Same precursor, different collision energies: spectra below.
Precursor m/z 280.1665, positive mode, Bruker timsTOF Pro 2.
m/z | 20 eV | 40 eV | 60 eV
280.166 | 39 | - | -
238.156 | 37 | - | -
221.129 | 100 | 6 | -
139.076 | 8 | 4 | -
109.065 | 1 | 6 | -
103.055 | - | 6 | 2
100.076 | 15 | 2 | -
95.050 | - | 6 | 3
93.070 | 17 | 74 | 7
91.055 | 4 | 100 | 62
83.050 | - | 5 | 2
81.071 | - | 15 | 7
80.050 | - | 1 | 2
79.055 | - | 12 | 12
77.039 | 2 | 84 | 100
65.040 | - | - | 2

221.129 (C12H17N2O2+) is most intense at low collision energy but is overtaken by 77.039 (C6H5+) at high collision energy.
Question: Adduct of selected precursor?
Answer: [M+H]+
Question: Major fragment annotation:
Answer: 238.156 C12H20N3O2+, 221.129 C12H17N2O2+, 100.076 C5H10NO+, 93.070 C7H9+, 91.055 C7H7+, 81.071 C6H9+, 79.055 C6H7+, 77.039 C6H5+
Question: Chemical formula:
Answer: C14H21N3O3
Question: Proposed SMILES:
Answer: CC(=O)NC(C)(C)c1noc(C2CC23CCOCC3)n1
